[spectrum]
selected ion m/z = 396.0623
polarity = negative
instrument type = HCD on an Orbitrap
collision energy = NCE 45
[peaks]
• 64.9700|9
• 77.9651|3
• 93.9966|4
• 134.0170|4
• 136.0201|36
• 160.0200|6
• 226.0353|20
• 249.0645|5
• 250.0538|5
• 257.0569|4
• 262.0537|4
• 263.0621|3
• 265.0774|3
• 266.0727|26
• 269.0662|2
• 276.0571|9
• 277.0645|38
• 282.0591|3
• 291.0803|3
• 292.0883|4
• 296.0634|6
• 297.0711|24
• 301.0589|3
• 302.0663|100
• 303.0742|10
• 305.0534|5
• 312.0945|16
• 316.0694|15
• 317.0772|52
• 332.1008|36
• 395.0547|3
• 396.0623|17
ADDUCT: [M-H]-
FORMULA: C17H14F3N3O3S
FRAGMENTS: 303.0742 C16H10F3N2O-, 301.0589 C16H8F3N2O-, 265.0774 C16H10FN2O-, 263.0621 C16H8FN2O-, 64.9700 HO2S-
SMILES: NS(=O)(=O)c1ccc(-n2nc(C(F)F)cc2-c2ccc(OC)c(F)c2)cc1
NAME: Deracoxib
